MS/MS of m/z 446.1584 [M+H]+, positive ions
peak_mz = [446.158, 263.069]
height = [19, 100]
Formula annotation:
C21H24ClN5O4
Anyone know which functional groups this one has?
amide, methoxy, benzene ring, pyridine, piperidine, aryl chloride
Best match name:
1-{6-CHLORO-[1,2,4]TRIAZOLO[4,3-A]PYRIDIN-3-YL}-N-(3,4,5-TRIMETHOXYPHENYL)PIPERIDINE-3-CARBOXAMIDE
Structure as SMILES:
c1(N2CCCC(C(=O)Nc3cc(OC)c(OC)c(OC)c3)C2)nnc2ccc(Cl)cn12
MS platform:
Orbitrap ID-X
Energy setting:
20% (normalized)
